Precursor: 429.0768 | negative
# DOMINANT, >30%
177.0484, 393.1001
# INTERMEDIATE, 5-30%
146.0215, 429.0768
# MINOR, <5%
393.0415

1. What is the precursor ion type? [M+Cl]-
2. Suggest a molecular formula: C18H17F3N4OS
3. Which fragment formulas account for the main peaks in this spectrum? 393.1001 C18H16F3N4OS-
4. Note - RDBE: 11
5. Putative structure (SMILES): Cc1nn(CCNC(=O)c2ccc(C(F)(F)F)nc2)c(C)c1-c1ccsc1
6. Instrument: Orbitrap ID-X
7. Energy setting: NCE 15/20/60 merged
